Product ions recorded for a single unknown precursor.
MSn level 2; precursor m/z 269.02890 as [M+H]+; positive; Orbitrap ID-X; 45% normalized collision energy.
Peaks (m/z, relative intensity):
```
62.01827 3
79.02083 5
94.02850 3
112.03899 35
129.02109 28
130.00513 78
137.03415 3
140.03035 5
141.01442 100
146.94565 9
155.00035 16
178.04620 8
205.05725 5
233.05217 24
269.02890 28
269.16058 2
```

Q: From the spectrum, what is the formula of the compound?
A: C12H7ClF2N2O
Q: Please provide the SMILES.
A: O=C(Nc1ccc(Cl)nc1)c1ccc(F)c(F)c1
